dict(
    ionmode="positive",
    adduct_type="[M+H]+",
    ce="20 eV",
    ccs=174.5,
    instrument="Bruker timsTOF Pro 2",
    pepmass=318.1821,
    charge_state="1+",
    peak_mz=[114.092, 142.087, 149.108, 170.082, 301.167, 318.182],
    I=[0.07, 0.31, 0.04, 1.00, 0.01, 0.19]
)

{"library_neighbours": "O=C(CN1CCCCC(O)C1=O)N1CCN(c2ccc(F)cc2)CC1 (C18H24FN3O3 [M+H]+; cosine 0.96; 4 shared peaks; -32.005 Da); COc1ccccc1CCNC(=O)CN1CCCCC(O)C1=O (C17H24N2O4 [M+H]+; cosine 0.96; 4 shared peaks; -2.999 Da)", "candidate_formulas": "C17H23N3O3 (+2.8 ppm), C10H20FN9O2 (+7.6 ppm), C14H24F5NO (-9.4 ppm), C22H23NO (-9.9 ppm); 23 CHNOPSFCl formulas within 10 ppm", "formula": "C17H23N3O3", "groups": "amide, lactam, alcohol, pyridine", "smiles": "O=C1C(O)CCCCN1CC(=O)N(Cc1ccncc1)C1CC1", "name": "N-cyclopropyl-2-(3-hydroxy-2-oxoazepan-1-yl)-N-[(pyridin-4-yl)methyl]acetamide"}
